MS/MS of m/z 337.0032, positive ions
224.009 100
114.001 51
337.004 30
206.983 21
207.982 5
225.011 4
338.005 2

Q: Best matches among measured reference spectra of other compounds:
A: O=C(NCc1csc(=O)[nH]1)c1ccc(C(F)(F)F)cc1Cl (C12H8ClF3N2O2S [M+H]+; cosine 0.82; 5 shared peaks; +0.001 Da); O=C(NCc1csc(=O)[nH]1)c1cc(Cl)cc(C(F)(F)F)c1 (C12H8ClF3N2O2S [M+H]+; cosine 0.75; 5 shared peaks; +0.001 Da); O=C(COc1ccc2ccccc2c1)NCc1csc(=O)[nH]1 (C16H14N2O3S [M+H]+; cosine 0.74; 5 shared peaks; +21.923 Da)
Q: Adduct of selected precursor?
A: [M+H]+
Q: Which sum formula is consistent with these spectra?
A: C12H8ClF3N2O2S
Q: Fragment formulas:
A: 224.009 C8H6ClF3NO+; 114.001 C4H4NOS+
Q: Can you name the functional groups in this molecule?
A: amide, benzene ring, thiazole, trifluoromethyl, aryl chloride
Q: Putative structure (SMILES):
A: O=C(NCc1csc(=O)[nH]1)c1ccc(Cl)c(C(F)(F)F)c1
Q: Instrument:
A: Bruker timsTOF Pro 2
Q: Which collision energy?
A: 20 eV
Q: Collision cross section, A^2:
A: 175.4
